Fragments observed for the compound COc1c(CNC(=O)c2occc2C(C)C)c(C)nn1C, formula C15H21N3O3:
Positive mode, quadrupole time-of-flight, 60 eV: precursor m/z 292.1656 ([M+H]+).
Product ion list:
strong (>30%): 95.0616 123.0561 124.0639
medium (5-30%): 91.0553 111.0560 112.0641 139.0877
Collision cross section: 172.3
